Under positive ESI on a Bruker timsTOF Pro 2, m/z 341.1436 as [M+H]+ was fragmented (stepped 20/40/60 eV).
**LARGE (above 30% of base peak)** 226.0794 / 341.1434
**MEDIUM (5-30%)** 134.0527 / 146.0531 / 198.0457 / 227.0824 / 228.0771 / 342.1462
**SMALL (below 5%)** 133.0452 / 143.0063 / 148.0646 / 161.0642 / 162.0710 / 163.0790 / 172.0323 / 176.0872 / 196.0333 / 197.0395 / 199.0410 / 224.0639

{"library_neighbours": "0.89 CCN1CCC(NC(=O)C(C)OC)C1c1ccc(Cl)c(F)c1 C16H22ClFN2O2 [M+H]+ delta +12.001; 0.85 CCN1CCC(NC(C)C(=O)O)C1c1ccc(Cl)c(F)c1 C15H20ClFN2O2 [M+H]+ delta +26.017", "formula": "C17H22ClFN2O2", "fragments": "226.0794 C12H14ClFN+; 176.0872 C11H11FN+; 172.0323 C8H8ClFN+; 163.0790 C10H10FN+; 146.0531 C10H7F+; 143.0063 C7H5ClF+; 134.0527 C9H7F+; 133.0452 C9H6F+", "name": "N-[2-(4-chloro-3-fluorophenyl)-1-ethylpyrrolidin-3-yl]oxolane-3-carboxamide", "smiles": "CCN1CCC(NC(=O)C2CCOC2)C1c1ccc(Cl)c(F)c1"}
